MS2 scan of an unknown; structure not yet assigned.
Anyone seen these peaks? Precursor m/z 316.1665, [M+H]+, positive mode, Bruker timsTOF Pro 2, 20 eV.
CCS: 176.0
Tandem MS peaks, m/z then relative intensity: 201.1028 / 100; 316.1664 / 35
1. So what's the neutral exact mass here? 315.1583
2. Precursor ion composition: C17H22N3O3+
3. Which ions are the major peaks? 201.1028 C12H13N2O+
4. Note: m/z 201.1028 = C12H13N2O+
5. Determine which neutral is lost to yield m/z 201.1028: C5H9NO2
6. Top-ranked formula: C17H21N3O3
7. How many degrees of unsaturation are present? 9
8. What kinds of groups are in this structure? amide, methoxy, benzene ring, imidazole
9. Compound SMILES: COc1cccc(C(NC(=O)C2CCCO2)c2nccn2C)c1
10. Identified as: (2R)-N-[(3-methoxyphenyl)(1-methyl-1H-imidazol-2-yl)methyl]oxolane-2-carboxamide
